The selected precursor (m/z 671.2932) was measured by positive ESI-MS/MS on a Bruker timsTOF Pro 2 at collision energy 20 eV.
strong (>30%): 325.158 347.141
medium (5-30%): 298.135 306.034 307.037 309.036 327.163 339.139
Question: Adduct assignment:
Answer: [2M+Na]+
Question: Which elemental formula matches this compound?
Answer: C16H24N2O3S
Question: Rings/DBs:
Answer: 6
